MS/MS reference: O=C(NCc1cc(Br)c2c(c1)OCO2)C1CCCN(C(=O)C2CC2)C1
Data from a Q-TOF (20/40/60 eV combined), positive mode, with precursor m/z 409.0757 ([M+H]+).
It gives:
strong (>30%): 212.955 [C8H6BrO2+]
medium (5-30%): 78.046 [C6H6+] 84.081 [C5H10N+] 112.076 [C6H10NO+] 152.107 [C9H14NO+] 180.103 [C10H14NO2+] 409.077 [C18H22BrN2O4+]
Ion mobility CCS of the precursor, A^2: 185.4
